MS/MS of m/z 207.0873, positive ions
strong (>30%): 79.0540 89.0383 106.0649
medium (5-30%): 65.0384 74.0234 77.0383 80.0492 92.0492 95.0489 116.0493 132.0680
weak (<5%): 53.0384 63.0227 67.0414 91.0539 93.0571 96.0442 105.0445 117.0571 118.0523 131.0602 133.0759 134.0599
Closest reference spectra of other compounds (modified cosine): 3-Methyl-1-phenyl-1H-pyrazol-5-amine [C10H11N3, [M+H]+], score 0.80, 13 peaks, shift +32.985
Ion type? [M+H]+
Candidate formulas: C9H18OS2 (+0.6 ppm), C9H10N4O2 (-1.7 ppm), C8H14O6 (+4.8 ppm)
What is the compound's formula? C9H10N4O2
Major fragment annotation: 116.0493 C8H6N+, 89.0383 C7H5+, 79.0540 C6H7+
Q: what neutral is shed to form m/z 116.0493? CH5N3O2
Note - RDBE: 7
Elucidated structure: [N-]=[N+]=Nc1ccc(CC(N)C(=O)O)cc1
Identify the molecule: 4-Azido-L-phenylalanine
Which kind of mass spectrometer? Orbitrap ID-X
Which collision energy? 60% (normalized)
